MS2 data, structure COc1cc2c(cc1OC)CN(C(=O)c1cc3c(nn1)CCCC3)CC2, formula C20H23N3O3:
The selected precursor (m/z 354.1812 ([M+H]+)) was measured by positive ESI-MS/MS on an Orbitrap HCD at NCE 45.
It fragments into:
135.0914|0.141 C8H11N2+, 146.0723|0.085, 150.0672|0.059, 163.0864|0.061 C9H11N2O+, 165.0908|1.000 C10H13O2+, 177.0909|0.220 C11H13O2+, 190.0972|0.094 C10H12N3O+, 192.1017|0.250 C11H14NO2+
